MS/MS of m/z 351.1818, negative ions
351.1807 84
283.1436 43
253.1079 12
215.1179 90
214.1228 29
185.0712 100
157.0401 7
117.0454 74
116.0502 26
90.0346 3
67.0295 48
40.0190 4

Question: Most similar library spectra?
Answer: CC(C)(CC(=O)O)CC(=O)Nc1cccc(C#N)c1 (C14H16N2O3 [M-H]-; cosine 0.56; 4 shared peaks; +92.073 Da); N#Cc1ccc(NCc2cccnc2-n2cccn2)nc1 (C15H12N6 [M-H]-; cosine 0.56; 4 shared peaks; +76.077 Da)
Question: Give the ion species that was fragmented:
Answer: [M-H]-
Question: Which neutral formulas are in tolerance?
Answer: C16H29FO7 (-1.9 ppm), C13H21FN10O (+2.0 ppm), C20H24N4O2 (-2.4 ppm), C12H26ClFN8O (-3.2 ppm); 20 CHNOPSFCl formulas within 5 ppm
Question: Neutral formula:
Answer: C20H24N4O2
Question: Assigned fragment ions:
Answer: 283.1436 C17H19N2O2-, 253.1079 C14H13N4O-, 185.0712 C11H9N2O-, 116.0502 C8H6N-, 67.0295 C3H3N2-
Question: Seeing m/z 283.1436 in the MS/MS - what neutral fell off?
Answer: C3H4N2
Question: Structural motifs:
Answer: amide; benzene ring; pyrazole
Question: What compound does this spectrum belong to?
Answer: 3,3-DIMETHYL-N-(4-{5-METHYL-4-[(1H-PYRAZOL-1-YL)METHYL]-1,3-OXAZOL-2-YL}PHENYL)BUTANAMIDE
Question: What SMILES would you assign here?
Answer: Cc1oc(-c2ccc(NC(=O)CC(C)(C)C)cc2)nc1Cn1cccn1
Question: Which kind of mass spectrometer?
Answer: Orbitrap ID-X, MSn scans merged into one pseudo-MS2
Question: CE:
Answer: stepped or merged NCE 20/40/45/60
